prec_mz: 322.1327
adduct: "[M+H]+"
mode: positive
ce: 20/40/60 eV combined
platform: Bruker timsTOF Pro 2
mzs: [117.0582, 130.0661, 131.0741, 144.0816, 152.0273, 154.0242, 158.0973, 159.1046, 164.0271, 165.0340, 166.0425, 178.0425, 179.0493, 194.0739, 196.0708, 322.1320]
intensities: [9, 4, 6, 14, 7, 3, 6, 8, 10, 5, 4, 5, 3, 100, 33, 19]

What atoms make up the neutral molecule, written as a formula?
C16H20ClN3O2
Structure, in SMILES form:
CC1(C)CN(CC(=O)N2CCNC(=O)C2)c2cccc(Cl)c21
